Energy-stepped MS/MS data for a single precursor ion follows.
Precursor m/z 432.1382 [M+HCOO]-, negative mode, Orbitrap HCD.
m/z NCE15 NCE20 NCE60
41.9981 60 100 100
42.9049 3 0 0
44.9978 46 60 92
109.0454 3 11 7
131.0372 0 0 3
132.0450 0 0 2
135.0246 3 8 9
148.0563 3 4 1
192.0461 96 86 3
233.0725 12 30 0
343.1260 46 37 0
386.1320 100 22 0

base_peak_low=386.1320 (C20H18F2N3O3-); base_peak_high=41.9981 (CNO-)
Best-fit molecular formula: C20H19F2N3O3
SMILES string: O=C(Cc1cccc(F)c1)NCC(=O)N1CCNC(=O)C1c1ccccc1F
